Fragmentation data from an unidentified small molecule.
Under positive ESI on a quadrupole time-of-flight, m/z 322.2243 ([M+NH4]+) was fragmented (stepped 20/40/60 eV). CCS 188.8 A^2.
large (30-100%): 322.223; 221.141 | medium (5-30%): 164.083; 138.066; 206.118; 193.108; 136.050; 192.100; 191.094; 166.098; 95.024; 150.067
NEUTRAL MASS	304.1899
FRAGMENTS	221.141 C11H17N4O+, 193.108 C9H13N4O+, 191.094 C9H11N4O+, 166.098 C8H12N3O+, 164.083 C8H10N3O+, 150.067 C7H8N3O+, 95.024 C4H3N2O+
FORMULA	C16H24N4O2
RDBE	7
SMILES	Cc1c(C2OCCC2NC(=O)NC2C=CCCC2)cnn1C
